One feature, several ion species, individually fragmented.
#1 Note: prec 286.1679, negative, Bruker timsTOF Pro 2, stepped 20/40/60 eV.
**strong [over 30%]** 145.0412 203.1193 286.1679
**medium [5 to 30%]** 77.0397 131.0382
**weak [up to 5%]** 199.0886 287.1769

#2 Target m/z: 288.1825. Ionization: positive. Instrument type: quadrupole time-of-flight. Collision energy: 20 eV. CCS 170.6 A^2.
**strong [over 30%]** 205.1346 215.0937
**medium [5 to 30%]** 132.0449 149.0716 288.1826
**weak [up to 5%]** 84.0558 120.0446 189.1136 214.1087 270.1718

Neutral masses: 287.1752 from 286.1679 as [M-H]-; 287.1752 from 288.1825 as [M+H]+.
Q: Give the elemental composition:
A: C15H21N5O
Q: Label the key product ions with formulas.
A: from the [M-H]- precursor, 203.1193 C12H15N2O-; 145.0412 C8H5N2O-; 77.0397 C6H5-
Q: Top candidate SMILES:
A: c1(NCc2nncn2C)ccccc1C(=O)NC(C)CC
